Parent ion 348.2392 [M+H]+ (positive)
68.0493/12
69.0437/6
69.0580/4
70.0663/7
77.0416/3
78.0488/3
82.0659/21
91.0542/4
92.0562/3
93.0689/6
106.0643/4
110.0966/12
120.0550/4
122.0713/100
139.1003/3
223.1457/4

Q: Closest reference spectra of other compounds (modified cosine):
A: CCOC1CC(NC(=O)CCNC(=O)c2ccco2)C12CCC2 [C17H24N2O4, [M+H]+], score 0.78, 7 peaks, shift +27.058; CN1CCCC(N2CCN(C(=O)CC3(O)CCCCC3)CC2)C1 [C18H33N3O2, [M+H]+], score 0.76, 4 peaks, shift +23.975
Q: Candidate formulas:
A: C18H29N5O2 (-0.6 ppm), C18H37NOS2 (+0.8 ppm), C15H30FN5O3 (-3.9 ppm), C17H34ClN3O2 (-5.9 ppm); 10 CHNOPSFCl formulas within 10 ppm
Q: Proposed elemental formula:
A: C18H29N5O2
Q: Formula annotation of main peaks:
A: 122.0713 C6H8N3+; 82.0659 C5H8N+; 68.0493 C4H6N+
Q: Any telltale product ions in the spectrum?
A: 70.0663 = pyrrolinium (proline/pyrrolidine immonium)
Q: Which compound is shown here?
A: tert-butyl 3-({5H,6H,7H,8H-[1,2,4]triazolo[1,5-a]pyridin-8-yl}amino)-8-azabicyclo[3.2.1]octane-8-carboxylate
Q: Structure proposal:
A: C1C(NC2CCCn3ncnc32)CC2CCC1N2C(=O)OC(C)(C)C
Q: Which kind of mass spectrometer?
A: Bruker timsTOF Pro 2
Q: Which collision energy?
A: 60 eV
Q: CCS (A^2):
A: 181.8
